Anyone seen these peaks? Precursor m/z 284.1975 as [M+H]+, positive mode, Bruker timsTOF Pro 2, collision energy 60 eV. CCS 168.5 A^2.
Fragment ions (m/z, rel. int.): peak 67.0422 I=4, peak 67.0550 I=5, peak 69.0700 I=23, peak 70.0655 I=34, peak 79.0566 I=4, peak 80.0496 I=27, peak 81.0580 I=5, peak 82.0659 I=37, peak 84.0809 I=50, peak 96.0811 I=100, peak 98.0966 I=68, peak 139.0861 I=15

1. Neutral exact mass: 283.1896
2. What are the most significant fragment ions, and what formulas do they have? 98.0966 C6H12N+, 96.0811 C6H10N+, 84.0809 C5H10N+, 82.0659 C5H8N+, 70.0655 C4H8N+
3. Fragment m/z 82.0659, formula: C5H8N+
4. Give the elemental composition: C14H25N3O3
5. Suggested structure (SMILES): COCC(=O)N1CCC(NC(=O)NC2CCCC2)CC1
6. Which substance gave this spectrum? 3-cyclopentyl-1-[1-(2-methoxyacetyl)piperidin-4-yl]urea
